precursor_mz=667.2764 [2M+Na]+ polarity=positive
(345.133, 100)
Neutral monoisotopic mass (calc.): 322.1430
MolecularFormula: C18H18N4O2
Total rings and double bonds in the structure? 12
Instrument: Bruker timsTOF Pro 2
Energy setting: 20 eV
Collision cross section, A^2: 250.5
